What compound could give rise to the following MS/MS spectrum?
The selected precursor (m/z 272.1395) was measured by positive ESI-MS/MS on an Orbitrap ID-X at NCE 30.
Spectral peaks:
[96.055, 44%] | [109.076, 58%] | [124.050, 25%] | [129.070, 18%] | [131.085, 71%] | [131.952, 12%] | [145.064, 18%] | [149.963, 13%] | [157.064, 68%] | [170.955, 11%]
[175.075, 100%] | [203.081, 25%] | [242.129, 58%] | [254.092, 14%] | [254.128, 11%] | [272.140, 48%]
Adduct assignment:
[M+H]+
Write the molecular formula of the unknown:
C15H17N3O2
Top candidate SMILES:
Cn1cc(NC(=O)c2cccc(C3CCOC3)c2)cn1
